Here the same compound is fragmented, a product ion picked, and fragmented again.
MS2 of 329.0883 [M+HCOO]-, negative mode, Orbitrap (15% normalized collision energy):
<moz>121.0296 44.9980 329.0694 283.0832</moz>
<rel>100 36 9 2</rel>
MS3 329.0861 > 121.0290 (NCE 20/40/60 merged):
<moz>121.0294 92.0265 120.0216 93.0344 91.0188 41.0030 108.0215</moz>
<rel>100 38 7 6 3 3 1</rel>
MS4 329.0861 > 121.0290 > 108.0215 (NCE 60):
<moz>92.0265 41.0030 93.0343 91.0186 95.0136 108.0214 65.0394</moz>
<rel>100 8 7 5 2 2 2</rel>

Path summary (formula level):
C14H17O9- -(C7H12O7)-> C7H5O2- -(CH)-> C6H4O2-
What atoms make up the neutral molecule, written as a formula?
C13H16O7
Molecule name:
Helicide
Inferred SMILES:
O=Cc1ccc(OC2OC(CO)C(O)C(O)C2O)cc1
